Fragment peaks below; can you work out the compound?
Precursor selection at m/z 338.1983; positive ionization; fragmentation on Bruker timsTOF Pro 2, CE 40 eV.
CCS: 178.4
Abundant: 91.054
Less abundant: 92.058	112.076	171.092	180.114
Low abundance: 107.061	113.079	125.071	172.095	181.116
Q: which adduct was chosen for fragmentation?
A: [M+H]+
Q: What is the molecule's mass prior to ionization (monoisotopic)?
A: 337.1903
Q: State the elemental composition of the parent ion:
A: C19H24N5O+
Q: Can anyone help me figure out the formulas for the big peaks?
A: 180.114 C9H14N3O+, 171.092 C11H11N2+, 112.076 C6H10NO+, 91.054 C7H7+
Q: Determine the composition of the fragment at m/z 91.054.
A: C7H7+
Q: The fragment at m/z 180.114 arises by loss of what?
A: C10H10N2
Q: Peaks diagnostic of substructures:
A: 91.054 = benzyl/tropylium
Q: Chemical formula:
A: C19H23N5O
Q: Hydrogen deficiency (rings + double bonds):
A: 11
Q: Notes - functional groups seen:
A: tertiary amine, benzene ring, morpholine, imidazole, pyrazole
Q: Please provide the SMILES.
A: c1ccc(Cn2ccnc2CN2CCOC(Cn3cccn3)C2)cc1
